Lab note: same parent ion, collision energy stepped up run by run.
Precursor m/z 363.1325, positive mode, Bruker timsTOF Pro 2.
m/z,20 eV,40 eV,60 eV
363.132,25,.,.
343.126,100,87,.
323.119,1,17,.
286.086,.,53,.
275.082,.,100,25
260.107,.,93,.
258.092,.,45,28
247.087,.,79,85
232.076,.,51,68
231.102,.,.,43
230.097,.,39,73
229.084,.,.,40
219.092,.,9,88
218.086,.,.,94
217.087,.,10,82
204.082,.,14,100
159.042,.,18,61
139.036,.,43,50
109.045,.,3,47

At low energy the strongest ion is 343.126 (C19H17F2N2O2+), but at high energy 204.082 (C12H11FNO+) outgrows it.
{"adduct": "[M+H]+", "fragments": "343.126 C19H17F2N2O2+; 323.119 C19H16FN2O2+; 260.107 C18H14NO+; 247.087 C16H11N2O+; 229.084 C12H12F3O+; 219.092 C15H11N2+; 204.082 C12H11FNO+; 159.042 C8H6F3+", "formula": "C19H17F3N2O2", "smiles": "NC(=O)c1cccc2c1CCCN2C(=O)Cc1ccccc1C(F)(F)F", "name": "1-{2-[2-(trifluoromethyl)phenyl]acetyl}-1,2,3,4-tetrahydroquinoline-5-carboxamide"}
